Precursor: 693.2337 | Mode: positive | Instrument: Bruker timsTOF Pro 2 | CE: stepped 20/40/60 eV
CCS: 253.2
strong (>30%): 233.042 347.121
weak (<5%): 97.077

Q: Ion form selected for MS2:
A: [2M+H]+
Q: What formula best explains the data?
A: C18H16F2N2O3
Q: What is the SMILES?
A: O=C1CCN(C(=O)c2ccc(Oc3ccc(F)cc3F)cc2)CCN1
